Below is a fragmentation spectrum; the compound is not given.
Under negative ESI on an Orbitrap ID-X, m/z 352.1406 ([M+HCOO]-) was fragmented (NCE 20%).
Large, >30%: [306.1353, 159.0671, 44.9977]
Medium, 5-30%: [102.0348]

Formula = C17H17N5O
Smiles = CC(NC(=O)Cn1nnc(-c2ccccc2)n1)c1ccccc1
